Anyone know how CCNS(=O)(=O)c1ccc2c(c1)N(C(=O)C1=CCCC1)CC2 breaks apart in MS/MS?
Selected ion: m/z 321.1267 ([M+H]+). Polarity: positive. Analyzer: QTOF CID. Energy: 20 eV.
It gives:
| peak_mz | intensity | ion |
| :--- | :--- | :--- |
| 95.050 | 69 | C6H7O+ |
| 184.077 | 70 | C12H10NO+ |
| 212.108 | 999 | C14H14NO+ |
| 276.069 | 84 | C14H14NO3S+ |
| 278.081 | 32 |  |
| 321.127 | 572 | C16H21N2O3S+ |
Ion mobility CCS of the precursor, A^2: 174.9
